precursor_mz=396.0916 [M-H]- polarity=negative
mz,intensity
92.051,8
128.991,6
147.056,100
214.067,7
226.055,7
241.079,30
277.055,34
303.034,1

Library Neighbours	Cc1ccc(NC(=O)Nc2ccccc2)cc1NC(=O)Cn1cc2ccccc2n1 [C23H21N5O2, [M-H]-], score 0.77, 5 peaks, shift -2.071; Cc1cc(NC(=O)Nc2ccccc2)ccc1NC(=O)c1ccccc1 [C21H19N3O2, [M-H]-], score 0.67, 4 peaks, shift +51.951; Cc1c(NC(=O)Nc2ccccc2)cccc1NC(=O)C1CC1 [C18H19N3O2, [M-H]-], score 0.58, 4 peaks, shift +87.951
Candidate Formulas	C21H17ClFN3O2 (-1.1 ppm), C10H20Cl2F3N7O2 (-4.8 ppm), C12H24ClF3N3O2PS (+5.4 ppm), C13H18ClF2N5O5 (+6.1 ppm); 169 CHNOPSFCl formulas within 10 ppm
Formula	C21H17ClFN3O2
Fragments	277.055 C14H11ClFN2O-, 241.079 C14H10FN2O-, 147.056 C8H7N2O-
Smiles	Cc1ccc(NC(=O)Nc2ccccc2)cc1NC(=O)c1ccc(F)cc1Cl
Instrument	Bruker timsTOF Pro 2
Collision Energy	40 eV
Ccs	192.7
